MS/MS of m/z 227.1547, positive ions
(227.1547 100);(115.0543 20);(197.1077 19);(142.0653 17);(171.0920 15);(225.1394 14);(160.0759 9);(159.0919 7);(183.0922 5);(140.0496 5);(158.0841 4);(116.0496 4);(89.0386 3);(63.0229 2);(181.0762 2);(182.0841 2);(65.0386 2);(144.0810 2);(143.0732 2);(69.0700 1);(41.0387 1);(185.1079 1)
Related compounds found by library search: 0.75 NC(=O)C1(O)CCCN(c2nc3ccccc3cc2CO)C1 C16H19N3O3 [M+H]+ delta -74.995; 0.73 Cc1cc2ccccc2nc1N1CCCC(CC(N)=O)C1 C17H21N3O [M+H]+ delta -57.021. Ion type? [M+H]+. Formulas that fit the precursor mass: C15H18N2 (+1.9 ppm), C12H19FN2O (-3.2 ppm), C5H16F2N8 (+3.6 ppm). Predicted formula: C15H18N2. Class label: Quinolines and derivatives / Aminoquinolines and derivatives. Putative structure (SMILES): Cc1cc(N2CCCCC2)nc2ccccc12. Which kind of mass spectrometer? Orbitrap ID-X, MSn scans merged into one pseudo-MS2. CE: stepped or merged NCE 20/40/60/75.
